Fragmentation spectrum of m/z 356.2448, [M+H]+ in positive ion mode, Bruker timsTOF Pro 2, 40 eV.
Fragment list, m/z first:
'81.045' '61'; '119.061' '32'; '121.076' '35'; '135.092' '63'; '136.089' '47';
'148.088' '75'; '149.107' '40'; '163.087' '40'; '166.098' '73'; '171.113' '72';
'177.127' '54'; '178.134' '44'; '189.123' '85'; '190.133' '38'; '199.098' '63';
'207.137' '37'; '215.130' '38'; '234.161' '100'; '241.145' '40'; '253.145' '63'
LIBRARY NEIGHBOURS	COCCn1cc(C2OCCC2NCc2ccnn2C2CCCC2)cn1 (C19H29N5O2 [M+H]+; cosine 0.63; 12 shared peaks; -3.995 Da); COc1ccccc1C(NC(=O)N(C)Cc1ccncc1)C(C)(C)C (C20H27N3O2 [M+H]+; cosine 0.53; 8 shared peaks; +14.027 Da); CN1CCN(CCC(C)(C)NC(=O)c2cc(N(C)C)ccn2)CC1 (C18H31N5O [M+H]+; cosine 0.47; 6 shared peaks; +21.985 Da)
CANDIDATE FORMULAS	C20H29N5O (+0.9 ppm), C20H37NS2 (+2.2 ppm), C12H33N7O3S (+2.7 ppm), C18H34N3O2P (-3.8 ppm), C19H34ClN3O (-4.3 ppm); 19 CHNOPSFCl formulas within 10 ppm
FORMULA	C20H29N5O
PRECURSOR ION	C20H30N5O+
FRAGMENTS	253.145 C15H17N4+; 234.161 C13H20N3O+; 166.098 C8H12N3O+; 148.088 C8H10N3+; 135.092 C8H11N2+
SMILES	c1cc(CNC2CCOC2c2cnn(CC3CC3)c2)n(C2CCCC2)n1
